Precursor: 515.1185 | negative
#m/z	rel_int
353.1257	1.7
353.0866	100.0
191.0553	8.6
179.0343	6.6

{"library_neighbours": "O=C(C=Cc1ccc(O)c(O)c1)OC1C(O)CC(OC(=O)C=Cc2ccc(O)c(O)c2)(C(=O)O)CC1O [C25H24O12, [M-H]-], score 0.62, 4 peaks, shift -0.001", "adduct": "[M-H]-", "neutral_mass": "516.1268", "formula": "C25H24O12", "class": "Organic oxygen compounds > Organooxygen compounds > Alcohols and polyols", "np_class": "Shikimates and Phenylpropanoids; Phenylpropanoids (C6-C3); Cinnamic acids and derivatives", "name": "Dicaffeoylquinic acid", "smiles": "Oc1cc(C=CC(=O)OC2CC(O)(C(=O)O)CC(OC(=O)C=Cc3ccc(O)c(O)c3)C2O)ccc1O", "reported_from": "Ipomoea batatas, Solidago canadensis and others", "instrument": "Orbitrap ID-X", "collision_energy": "NCE 20%"}
